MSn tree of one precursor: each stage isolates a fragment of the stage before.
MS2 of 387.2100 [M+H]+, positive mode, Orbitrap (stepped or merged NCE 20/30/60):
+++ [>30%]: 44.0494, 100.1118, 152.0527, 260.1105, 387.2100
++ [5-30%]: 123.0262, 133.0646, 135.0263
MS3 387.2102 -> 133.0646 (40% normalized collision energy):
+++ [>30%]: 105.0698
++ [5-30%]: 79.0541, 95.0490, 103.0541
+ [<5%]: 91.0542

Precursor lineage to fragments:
C22H31N2O2S+ -(C13H22N2OS)-> C9H9O+
FORMULA: C22H30N2O2S
CLASS: Carboxylic acids and derivatives / Amino acids, peptides, and analogues
NAME: RU-SKI 43
SMILES: CCC(C)CNCC(=O)N1CCc2sccc2C1COc1cccc(C)c1
